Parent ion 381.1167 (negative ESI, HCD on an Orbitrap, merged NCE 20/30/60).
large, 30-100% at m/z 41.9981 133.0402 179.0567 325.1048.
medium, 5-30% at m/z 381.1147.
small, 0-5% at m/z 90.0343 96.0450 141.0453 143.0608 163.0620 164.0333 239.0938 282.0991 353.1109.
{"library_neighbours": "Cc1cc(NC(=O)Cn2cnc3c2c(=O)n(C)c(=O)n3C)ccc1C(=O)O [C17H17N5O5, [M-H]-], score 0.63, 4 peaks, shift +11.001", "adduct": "[M-H]-", "candidate_formulas": "C14H26N2O6S2 (+2.0 ppm), C11H19FN6O8 (-2.3 ppm), C15H14N10O3 (-2.8 ppm), C13H13F3N10O (+3.6 ppm); 71 CHNOPSFCl formulas within 5 ppm", "formula": "C15H14N10O3", "fragments": "353.1109 C15H13N8O3-; 282.0991 C14H12N5O2-; 179.0567 C7H7N4O2-; 133.0402 C7H5N2O-; 41.9981 CNO-", "diagnostic_ions": "41.9981 = cyanate", "rdbe": "14", "groups": "amide, imide, urea, pyridine, imidazole", "smiles": "Cn1ccnc1C1(CNC(=O)c2ccc(-c3nn[nH]n3)cn2)NC(=O)NC1=O"}
